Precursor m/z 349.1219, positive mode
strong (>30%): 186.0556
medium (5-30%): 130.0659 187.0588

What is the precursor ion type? [M+H]+. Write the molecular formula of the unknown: C17H20N2O4S. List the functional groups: amide; sulfone; benzene ring; pyridine. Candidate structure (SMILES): O=S1(=O)CCN(C(=O)c2c(O)nc3ccccc3c2C)CCC1C. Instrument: Bruker timsTOF Pro 2. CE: 40 eV. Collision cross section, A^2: 175.1.
